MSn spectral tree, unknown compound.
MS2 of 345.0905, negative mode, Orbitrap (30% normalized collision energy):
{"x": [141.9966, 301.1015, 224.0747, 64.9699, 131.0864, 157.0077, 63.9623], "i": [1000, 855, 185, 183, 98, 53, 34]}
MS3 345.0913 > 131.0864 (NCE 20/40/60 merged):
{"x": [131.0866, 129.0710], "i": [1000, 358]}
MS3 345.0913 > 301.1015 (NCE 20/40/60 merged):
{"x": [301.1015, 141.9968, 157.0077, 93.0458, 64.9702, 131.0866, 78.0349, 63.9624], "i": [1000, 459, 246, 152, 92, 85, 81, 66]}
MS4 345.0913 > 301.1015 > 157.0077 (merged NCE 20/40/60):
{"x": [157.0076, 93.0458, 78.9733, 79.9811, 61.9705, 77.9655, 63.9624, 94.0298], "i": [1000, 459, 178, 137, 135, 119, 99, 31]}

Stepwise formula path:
C17H17N2O4S- -(C7H6N2O4S)-> C10H11-
C17H17N2O4S- -(CO2)-> C16H17N2O2S- -(C11H12)-> C5H5N2O2S-
Give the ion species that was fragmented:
[M-H]-
Suggest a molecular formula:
C17H18N2O4S
Structure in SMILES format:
O=C(O)c1cncc(S(=O)(=O)N2CCC(Cc3ccccc3)C2)c1
